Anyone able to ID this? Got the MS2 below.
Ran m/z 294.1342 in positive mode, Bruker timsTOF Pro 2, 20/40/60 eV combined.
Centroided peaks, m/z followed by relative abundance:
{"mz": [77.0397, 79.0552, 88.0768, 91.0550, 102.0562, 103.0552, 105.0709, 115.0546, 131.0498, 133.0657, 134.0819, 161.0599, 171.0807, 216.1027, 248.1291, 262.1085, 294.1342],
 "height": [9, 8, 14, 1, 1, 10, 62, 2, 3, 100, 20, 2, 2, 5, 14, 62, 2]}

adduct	[M+H]+
formula	C15H19NO5
smiles	COCCC(NC(=O)C1CCOc2ccccc21)C(=O)O
